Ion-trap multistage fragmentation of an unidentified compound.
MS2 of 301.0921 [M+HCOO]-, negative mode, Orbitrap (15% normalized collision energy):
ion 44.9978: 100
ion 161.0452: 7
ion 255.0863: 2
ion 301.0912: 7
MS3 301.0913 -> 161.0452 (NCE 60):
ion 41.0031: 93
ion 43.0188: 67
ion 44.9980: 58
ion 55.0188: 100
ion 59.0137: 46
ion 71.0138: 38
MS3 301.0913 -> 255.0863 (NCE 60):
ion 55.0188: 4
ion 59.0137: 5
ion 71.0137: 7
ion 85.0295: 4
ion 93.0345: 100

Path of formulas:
C13H17O8- -(C7H8O3)-> C6H9O5-
C13H17O8- -(CH2O2)-> C12H15O6-
Candidate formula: C12H16O6
Best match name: Phenyl beta-D-glucopyranoside
Structure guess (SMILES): OCC1OC(Oc2ccccc2)C(O)C(O)C1O
